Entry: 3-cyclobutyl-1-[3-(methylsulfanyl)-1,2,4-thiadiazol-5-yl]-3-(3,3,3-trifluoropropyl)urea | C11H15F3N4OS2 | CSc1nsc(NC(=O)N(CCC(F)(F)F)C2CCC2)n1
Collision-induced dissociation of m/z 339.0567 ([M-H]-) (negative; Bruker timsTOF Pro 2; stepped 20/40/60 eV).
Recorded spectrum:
above 30% of base peak	97.982 145.985 339.058
5-30%	66.010 234.087
below 5%	97.020 147.981 243.038 319.052
